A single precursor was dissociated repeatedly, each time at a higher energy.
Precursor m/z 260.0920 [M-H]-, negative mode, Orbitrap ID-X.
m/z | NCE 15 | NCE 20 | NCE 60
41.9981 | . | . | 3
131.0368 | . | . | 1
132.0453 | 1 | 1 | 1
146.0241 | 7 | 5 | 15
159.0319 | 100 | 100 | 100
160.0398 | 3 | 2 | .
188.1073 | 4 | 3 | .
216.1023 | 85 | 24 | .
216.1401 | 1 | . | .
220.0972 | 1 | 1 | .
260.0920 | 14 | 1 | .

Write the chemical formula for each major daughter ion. 216.1023 C13H14NO2-, 159.0319 C9H5NO2-, 146.0241 C8H4NO2-. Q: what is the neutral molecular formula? C14H15NO4. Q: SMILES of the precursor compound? CCCCC(C(=O)O)N1C(=O)c2ccccc2C1=O.
